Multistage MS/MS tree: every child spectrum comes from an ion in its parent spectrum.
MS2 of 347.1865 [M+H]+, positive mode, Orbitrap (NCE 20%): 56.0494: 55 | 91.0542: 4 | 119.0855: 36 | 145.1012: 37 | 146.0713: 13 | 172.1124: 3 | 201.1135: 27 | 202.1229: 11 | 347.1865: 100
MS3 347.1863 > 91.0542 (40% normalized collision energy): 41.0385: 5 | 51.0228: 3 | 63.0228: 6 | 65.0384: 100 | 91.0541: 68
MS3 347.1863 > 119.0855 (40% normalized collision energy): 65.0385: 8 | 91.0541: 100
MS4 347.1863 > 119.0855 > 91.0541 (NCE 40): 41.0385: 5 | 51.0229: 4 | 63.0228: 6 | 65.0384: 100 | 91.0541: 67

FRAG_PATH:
C21H23N4O+ -(C14H16N4O)-> C7H7+
C21H23N4O+ -(C12H12N4O)-> C9H11+ -(C2H4)-> C7H7+
formula: C21H22N4O
smiles: CCC(C(=O)N1CC(n2cc(-c3ccccc3)nn2)C1)c1ccccc1
